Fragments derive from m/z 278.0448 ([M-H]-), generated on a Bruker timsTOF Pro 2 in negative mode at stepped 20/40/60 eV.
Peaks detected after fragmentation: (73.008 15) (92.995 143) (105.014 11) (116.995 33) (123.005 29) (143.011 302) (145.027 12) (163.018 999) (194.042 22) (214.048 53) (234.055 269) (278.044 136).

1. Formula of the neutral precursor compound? C11H9F4NO3
2. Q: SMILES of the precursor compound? CC(NC(=O)c1cc(F)cc(C(F)(F)F)c1)C(=O)O
